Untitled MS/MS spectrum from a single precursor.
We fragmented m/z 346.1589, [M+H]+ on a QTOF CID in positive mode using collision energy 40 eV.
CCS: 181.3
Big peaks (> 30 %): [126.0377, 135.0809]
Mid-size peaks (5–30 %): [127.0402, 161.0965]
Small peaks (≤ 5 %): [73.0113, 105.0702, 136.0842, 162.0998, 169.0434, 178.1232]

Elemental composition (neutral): C18H23N3O2S. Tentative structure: COc1ccc2c(c1)CCCN(C(=O)NC(C)c1ncc(C)s1)C2.
